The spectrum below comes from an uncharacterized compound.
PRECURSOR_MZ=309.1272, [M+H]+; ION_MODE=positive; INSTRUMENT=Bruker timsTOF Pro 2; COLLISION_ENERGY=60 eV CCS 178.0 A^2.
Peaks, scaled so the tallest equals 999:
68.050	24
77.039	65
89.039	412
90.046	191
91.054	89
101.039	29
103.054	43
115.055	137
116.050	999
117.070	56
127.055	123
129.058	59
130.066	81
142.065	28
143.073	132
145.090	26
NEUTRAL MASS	308.1195
PRECURSOR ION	C15H21N2O3S+
FRAGMENTS	143.073 C10H9N+; 127.055 C10H7+; 116.050 C8H6N+; 90.046 C7H6+; 89.039 C7H5+
DIAGNOSTIC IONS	91.054 = benzyl/tropylium, 77.039 = phenyl
FORMULA	C15H20N2O3S
RDBE	7
GROUPS	amide, sulfonamide, benzene ring
SMILES	CS(=O)(=O)N(Cc1ccc(C(=O)NC2CC2)cc1)C1CC1
NAME	N-cyclopropyl-4-[(N-cyclopropylmethanesulfonamido)methyl]benzamide
